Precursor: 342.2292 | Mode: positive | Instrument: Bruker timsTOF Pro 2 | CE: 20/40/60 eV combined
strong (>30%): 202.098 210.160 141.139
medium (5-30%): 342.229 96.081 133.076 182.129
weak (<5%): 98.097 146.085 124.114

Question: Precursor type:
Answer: [M+H]+
Question: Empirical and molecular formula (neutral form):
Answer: C19H27N5O
Question: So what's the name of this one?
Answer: 9-methyl-N-[2-(2-methyl-1H-1,3-benzodiazol-1-yl)ethyl]-3,9-diazabicyclo[4.2.1]nonane-3-carboxamide
Question: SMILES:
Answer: Cc1nc2ccccc2n1CCNC(=O)N1CCC2CCC(C1)N2C
